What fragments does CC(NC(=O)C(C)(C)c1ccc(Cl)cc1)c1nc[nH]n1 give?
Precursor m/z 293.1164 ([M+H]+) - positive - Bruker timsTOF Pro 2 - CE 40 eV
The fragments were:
96.056/24 (C4H6N3+) | 113.016/4 (C6H6Cl+) | 125.016/100 (C7H6Cl+) | 153.047/98 (C9H10Cl+)
CCS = 170.6
